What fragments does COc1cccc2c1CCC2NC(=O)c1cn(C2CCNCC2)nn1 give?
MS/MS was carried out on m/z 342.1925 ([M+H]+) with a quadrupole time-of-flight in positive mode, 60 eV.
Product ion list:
<peaks>
* 77.039|64 = C6H5+
* 82.065|73 = C5H8N+
* 84.081|243 = C5H10N+
* 91.054|1000 = C7H7+
* 104.064|89 = C8H8+
* 107.049|190 = C7H7O+
* 115.054|640 = C9H7+
* 117.070|377 = C9H9+
* 128.063|65 = C10H8+
* 131.049|135 = C9H7O+
* 132.056|197 = C7H6N3+
* 147.081|751 = C10H11O+
</peaks>
Collision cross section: 202.2
